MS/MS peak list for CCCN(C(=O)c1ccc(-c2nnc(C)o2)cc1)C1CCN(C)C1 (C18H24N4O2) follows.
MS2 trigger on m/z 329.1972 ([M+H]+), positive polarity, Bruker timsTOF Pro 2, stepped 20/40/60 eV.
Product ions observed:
**Low, below 5%** 77.038 [C6H5+],89.038 [C7H5+],102.046,103.054,141.139 [C8H17N2+]
**Mid, 5-30%** 82.065 [C5H8N+],84.081 [C5H10N+],118.029,159.056 [C9H7N2O+]
**High, above 30% of base peak** 90.034,187.051 [C10H7N2O2+],329.198 [C18H25N4O2+]
